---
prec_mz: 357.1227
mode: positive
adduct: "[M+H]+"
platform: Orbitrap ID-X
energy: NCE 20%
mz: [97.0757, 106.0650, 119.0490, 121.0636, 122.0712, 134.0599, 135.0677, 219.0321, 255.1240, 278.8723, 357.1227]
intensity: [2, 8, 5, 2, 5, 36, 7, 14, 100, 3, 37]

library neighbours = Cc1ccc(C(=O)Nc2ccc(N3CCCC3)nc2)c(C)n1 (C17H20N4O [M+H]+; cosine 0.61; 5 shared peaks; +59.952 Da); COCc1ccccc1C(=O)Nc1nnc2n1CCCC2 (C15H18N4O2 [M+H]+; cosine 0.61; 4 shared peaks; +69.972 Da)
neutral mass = 356.1152
candidate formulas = C17H17ClN6O (+0.5 ppm), C20H18F2N2S (-1.3 ppm), C12H25N2O6PS (-4.7 ppm); 51 CHNOPSFCl formulas within 5 ppm
formula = C17H17ClN6O
smiles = Cc1nn(C)cc1C=NNC(=O)c1ccc(Cn2cc(Cl)cn2)cc1
